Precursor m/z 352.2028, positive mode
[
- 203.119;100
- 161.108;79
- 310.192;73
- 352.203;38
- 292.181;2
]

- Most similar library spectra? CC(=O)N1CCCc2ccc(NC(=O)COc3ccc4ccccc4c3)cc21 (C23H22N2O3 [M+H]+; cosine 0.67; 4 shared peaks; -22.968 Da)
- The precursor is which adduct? [M+H]+
- Best-fit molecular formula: C21H25N3O2
- Note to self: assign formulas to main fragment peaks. 310.192 C19H24N3O+, 203.119 C12H15N2O+, 161.108 C10H13N2+
- Total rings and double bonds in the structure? 11
- Resolved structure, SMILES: CC(=O)N1CCCN(CC(=O)Nc2ccc(C)c(C)c2)c2ccccc21
- Name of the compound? 2-(5-acetyl-2,3,4,5-tetrahydro-1H-1,5-benzodiazepin-1-yl)-N-(3,4-dimethylphenyl)acetamide
- Instrument: Bruker timsTOF Pro 2
- Collision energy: 20 eV
- CCS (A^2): 182.5
